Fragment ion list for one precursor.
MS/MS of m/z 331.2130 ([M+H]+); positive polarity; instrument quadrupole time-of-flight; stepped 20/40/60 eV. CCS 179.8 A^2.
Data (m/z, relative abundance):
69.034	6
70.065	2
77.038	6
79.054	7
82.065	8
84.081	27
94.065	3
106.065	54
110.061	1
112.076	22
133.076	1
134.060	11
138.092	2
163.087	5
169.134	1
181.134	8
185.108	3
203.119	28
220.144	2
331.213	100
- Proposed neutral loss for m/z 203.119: C6H12N2O
- Which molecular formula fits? C18H26N4O2
- What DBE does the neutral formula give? 8
- What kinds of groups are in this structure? amide; tertiary amine; pyridine; pyrrolidine
- Give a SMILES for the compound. c1(C(=O)N2CCC2CNC(=O)C2CCN(C)C2)cc(C)cc(C)n1
